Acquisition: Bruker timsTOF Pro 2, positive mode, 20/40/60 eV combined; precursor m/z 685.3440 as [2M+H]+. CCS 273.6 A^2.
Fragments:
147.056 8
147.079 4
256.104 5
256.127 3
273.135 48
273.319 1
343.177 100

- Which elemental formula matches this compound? C18H22N4O3
- What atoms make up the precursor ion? C36H45N8O6+
- Report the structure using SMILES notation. CC(C)C(=O)N1CCC(NC(=O)c2cc(-c3ccncc3)on2)CC1
